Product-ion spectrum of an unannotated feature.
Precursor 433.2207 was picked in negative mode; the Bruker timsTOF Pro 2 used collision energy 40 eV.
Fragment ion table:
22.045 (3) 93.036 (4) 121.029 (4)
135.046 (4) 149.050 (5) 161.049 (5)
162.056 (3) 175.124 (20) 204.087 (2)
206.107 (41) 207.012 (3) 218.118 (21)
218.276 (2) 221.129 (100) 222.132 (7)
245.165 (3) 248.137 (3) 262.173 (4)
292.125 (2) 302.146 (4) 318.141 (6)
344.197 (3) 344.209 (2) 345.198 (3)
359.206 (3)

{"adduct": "[M+HCOO]-", "precursor_ion": "C20H29N6O5-", "fragments": "221.129 C12H17N2O2-, 218.118 C13H16NO2-, 175.124 C11H15N2-, 161.049 C7H5N4O-, 93.036 C6H5O-", "formula": "C19H28N6O3", "rdbe": "9", "groups": "amide, methoxy, tertiary amine, benzene ring, piperazine", "smiles": "CCC(C)Oc1cc(CN2CCN(C(=O)Cn3cnnn3)CC2)ccc1OC"}
